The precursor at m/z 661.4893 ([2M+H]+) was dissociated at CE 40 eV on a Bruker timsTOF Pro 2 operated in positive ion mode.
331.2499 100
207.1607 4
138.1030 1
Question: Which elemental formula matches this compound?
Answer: C19H30N4O
Question: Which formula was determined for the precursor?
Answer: C38H61N8O2+
Question: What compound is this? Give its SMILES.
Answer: CC(C)(CC(=O)N1CCCC1c1nnc2n1CCCCC2)C1CC1
